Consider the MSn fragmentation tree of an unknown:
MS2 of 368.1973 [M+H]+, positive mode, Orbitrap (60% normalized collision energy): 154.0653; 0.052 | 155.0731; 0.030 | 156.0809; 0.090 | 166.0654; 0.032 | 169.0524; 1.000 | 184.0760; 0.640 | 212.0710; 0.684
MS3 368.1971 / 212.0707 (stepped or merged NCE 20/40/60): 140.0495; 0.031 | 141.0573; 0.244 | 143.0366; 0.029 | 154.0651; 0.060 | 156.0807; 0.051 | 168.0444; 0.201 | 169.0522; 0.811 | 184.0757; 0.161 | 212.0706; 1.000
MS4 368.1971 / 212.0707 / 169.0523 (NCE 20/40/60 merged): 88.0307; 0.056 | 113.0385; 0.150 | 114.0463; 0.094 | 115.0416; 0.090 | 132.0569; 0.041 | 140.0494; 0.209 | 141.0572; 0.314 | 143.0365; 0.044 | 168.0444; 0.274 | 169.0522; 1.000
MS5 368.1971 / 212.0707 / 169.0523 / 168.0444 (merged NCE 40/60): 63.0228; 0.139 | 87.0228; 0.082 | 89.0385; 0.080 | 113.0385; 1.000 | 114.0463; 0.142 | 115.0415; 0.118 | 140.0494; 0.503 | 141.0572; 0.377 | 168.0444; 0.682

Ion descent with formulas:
C21H26N3O3+, minus C8H16N2O gives C13H10NO2+, minus C2H3O gives C11H7NO+, minus H gives C11H6NO+
What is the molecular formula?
C21H25N3O3
Resolved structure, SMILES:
COc1ccc(C(=O)N2CCC(N(C)C(C)=O)CC2)cc1-c1ccccn1
